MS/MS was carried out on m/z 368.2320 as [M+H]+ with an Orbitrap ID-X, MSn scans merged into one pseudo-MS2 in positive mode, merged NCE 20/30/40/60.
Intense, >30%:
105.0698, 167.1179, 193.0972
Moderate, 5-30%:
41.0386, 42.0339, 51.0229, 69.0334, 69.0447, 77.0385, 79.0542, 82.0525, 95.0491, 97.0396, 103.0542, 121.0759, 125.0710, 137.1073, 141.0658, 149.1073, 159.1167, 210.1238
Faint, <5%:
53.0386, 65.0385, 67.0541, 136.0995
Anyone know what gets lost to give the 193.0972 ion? C12H17N. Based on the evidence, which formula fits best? C22H29N3O2. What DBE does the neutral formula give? 10. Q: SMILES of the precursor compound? CCn1ccnc1C1OCCC1C(=O)NC1(c2cccc(C)c2)CCCC1.
